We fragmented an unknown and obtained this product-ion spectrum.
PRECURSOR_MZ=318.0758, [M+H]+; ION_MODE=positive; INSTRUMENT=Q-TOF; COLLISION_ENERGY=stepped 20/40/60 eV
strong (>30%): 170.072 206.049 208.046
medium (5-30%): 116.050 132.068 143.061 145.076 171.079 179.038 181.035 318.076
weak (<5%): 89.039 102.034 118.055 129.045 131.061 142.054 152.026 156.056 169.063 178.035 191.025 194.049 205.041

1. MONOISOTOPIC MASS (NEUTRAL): 317.0680
2. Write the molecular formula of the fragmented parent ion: C14H13ClN5O2+
3. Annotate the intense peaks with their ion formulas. 206.049 C10H9ClN3+; 170.072 C10H8N3+; 143.061 C9H7N2+
4. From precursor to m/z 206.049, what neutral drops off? C4H4N2O2
5. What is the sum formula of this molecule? C14H12ClN5O2
6. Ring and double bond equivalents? 11
7. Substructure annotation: amide; pyridine; pyrazole; aryl chloride
8. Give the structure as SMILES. Cc1ccc(CNC(=O)c2ccon2)c(-n2cc(Cl)cn2)n1
